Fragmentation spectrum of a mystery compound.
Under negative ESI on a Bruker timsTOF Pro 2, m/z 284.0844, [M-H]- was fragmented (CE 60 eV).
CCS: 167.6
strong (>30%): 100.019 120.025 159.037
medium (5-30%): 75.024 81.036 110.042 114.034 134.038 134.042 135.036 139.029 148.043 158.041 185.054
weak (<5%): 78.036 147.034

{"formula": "C15H12FN3O2", "rdbe": "11", "smiles": "c1cccc(F)c1-n1cc(NC(=O)c2ccoc2C)cn1", "name": "N-[1-(2-fluorophenyl)-1H-pyrazol-4-yl]-2-methylfuran-3-carboxamide"}
